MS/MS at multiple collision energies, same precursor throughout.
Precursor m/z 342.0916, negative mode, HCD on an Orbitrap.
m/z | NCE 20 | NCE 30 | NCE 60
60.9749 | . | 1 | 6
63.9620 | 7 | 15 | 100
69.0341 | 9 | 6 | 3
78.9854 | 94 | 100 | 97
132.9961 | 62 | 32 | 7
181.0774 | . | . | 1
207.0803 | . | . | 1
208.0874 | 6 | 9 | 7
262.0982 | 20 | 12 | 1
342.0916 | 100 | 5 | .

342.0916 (C17H16N3O3S-) dominates at low energy and 63.9620 (O2S-) at high energy.
1. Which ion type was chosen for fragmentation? [M-H]-
2. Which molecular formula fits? C17H17N3O3S
3. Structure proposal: c1ccc2ncn(-c3ccc(NC(=O)CCS(C)(=O)=O)cc3)c2c1
